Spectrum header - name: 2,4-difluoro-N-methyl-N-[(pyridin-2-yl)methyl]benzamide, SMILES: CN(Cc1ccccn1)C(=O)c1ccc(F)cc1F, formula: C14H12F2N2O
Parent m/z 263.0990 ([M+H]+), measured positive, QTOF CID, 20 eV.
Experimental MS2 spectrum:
Strong	263.099 [C14H13F2N2O+] 141.015 [C7H3F2O+]
Medium	154.047 [C8H6F2N+]
Weak	121.076 [C7H9N2+] 92.050 [C6H6N+]
CCS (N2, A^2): 154.1
